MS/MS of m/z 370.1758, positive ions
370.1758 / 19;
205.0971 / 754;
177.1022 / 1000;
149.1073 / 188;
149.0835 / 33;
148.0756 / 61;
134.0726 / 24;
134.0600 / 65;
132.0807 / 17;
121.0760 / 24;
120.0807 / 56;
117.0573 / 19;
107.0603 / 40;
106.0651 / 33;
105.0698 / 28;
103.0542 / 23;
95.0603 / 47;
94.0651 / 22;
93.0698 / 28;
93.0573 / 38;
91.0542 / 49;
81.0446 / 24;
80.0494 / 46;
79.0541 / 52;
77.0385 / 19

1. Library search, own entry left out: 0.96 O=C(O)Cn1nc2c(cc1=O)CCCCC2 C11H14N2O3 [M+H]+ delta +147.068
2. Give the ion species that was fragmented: [M+H]+
3. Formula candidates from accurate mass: C20H23N3O4 (-0.9 ppm), C13H23N9O2S (-2.8 ppm), C13H29ClN5O3P (-3.1 ppm), C20H26ClF2NO (+3.9 ppm), C17H24FN3O5 (-4.0 ppm); 32 CHNOPSFCl formulas within 5 ppm
4. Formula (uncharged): C20H23N3O4
5. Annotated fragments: 205.0971 C11H13N2O2+, 177.1022 C10H13N2O+, 149.1073 C9H13N2+, 148.0756 C9H10NO+, 134.0600 C8H8NO+
6. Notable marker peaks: 120.0807 = phenylalanine immonium, 91.0542 = benzyl/tropylium
7. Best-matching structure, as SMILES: O=C(Cn1nc2c(cc1=O)CCCCC2)NC(Cc1ccccc1)C(=O)O
8. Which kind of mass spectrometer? Orbitrap ID-X, MSn scans merged into one pseudo-MS2
9. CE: NCE 15/20/40/60 merged
